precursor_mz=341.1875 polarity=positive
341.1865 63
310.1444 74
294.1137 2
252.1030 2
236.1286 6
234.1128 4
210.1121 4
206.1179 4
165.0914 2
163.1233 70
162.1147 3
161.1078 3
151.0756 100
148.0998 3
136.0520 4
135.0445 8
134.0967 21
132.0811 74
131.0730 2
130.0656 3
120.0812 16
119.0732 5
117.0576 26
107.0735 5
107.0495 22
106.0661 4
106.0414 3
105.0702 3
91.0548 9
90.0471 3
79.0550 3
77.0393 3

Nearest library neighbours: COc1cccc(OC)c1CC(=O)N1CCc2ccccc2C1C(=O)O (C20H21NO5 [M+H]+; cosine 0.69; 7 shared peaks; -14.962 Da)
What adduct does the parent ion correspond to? [M+H]+
Candidate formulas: C10H25FN8O2S (-0.9 ppm), C20H24N2O3 (+4.5 ppm), C17H28ClF3O (+6.3 ppm), C15H24F4N2O2 (+8.3 ppm), C15H33ClN2S2 (+8.4 ppm); 40 CHNOPSFCl formulas within 10 ppm
Chemical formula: C20H24N2O3
What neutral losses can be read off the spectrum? CH5N (methylamine) to 310.1444
Which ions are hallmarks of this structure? 107.0495 = hydroxybenzyl; 91.0548 = benzyl/tropylium
Molecular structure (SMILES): COc1ccc(CC(=O)N2CCN(C)Cc3ccccc32)cc1OC
Instrument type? Bruker timsTOF Pro 2
CE: stepped 20/40/60 eV
